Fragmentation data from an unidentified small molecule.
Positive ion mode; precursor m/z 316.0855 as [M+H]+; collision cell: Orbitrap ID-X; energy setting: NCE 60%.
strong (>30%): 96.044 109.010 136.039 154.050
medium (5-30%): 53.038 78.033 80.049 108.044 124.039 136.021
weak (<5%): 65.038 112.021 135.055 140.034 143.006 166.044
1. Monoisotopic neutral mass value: 315.0790
2. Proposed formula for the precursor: C14H14N5O2S+
3. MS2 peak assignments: 136.039 C7H6NO2+; 135.055 C7H7N2O+; 124.039 C6H6NO2+; 108.044 C6H6NO+; 96.044 C5H6NO+; 80.049 C5H6N+; 78.033 C5H4N+
4. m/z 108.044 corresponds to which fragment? C6H6NO+
5. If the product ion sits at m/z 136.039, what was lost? C7H8N4S
6. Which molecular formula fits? C14H13N5O2S
7. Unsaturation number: 11
8. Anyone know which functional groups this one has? amide; methoxy; pyridine; thiophene
9. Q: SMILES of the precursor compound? n1nc(CNC(=O)c2cccnc2OC)cn1-c1ccsc1
